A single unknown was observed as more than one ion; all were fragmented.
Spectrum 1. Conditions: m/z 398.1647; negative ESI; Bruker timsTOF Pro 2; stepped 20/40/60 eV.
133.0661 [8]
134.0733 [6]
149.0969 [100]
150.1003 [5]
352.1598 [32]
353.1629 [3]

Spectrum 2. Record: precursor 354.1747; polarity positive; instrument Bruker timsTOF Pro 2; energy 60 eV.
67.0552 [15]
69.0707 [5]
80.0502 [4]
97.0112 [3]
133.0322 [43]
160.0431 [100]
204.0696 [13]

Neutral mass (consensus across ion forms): 353.1665 from 398.1647 as [M+HCOO]-, 353.1674 from 354.1747 as [M+H]+
Q: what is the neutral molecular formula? C18H27NO4S. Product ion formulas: from the [M+H]+ precursor, 204.0696 C8H14NO3S+; 160.0431 C6H10NO2S+; 133.0322 C5H9O2S+; 69.0707 C5H9+; 67.0552 C5H7+. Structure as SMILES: CC(C)(C)c1cccc(OCCNC(=O)C2CCS(=O)(=O)CC2)c1.
